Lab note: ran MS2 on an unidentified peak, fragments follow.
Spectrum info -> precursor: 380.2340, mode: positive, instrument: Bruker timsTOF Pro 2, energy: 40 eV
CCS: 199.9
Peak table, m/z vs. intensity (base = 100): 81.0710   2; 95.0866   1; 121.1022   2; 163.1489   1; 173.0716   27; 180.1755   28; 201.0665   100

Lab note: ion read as [M+H]+, so M = 380.2340 - 1.0073 = 379.2267 Da.
Taking C23H29N3O2 from the 36 candidates at 10 ppm (+2.0 ppm error, RDBE 11).
How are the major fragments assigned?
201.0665 C11H9N2O2+, loss of C12H21N
180.1755 C12H22N+, loss of C11H8N2O2
173.0716 C10H9N2O+, loss of C13H21NO
Fragment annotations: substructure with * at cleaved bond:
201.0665 *C(=O)CCc1nc2ccccc2c(=O)[nH]1
180.1755 *N1CCCC1CC1CC2CCC1C2
173.0716 *CCc1nc2ccccc2c(=O)[nH]1
Confirmed: O=C(CCc1nc2ccccc2c(=O)[nH]1)N1CCCC1CC1CC2CCC1C2 (C23H29N3O2).
